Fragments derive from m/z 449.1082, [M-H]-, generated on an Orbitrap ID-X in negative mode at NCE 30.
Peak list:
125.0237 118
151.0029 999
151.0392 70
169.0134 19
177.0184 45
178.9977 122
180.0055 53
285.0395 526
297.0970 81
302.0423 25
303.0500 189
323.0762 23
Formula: C21H22O11
Smiles: CC1OC(OC2C(=O)c3c(O)cc(O)cc3OC2c2ccc(O)c(O)c2)C(O)C(O)C1O
Reported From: Smilax glabra, Vitis vinifera, among others
